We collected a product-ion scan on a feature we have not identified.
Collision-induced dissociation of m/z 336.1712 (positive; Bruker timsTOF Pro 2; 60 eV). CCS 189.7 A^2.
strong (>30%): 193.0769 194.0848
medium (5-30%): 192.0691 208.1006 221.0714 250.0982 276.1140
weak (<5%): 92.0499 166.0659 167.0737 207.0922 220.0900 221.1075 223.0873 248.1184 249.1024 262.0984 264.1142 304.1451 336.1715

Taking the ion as [M+H]+, the neutral mass is 336.1712 - 1.0073 = 335.1639 Da.
Candidate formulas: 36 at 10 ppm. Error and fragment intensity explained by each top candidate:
C11H23FN7O2P +1.3 ppm, 93%
C20H21N3O2 +1.6 ppm, 99%
C12H25N5O4S +3.6 ppm, 97%
C16H17N9 +9.6 ppm, 83%
Equal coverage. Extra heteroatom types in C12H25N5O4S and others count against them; C20H21N3O2 stands (+1.6 ppm, RDBE 12).
The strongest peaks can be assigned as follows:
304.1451 C19H18N3O+, loss of methanol (CH4O)
276.1140 C17H14N3O+, loss of C3H8O
250.0982 C15H12N3O+, loss of C5H10O
223.0873 C14H11N2O+, loss of C6H11NO
221.0714 C14H9N2O+, loss of C6H13NO
194.0848 C13H10N2+, loss of C7H12NO2
193.0769 C13H9N2+, loss of C7H13NO2
192.0691 C13H8N2+, loss of C7H14NO2
92.0499 C6H6N+, loss of C14H16N2O2
Structure: COC1CCCN(C(=O)c2ccc(-n3cnc4ccccc43)cc2)C1 (C20H21N3O2).
Because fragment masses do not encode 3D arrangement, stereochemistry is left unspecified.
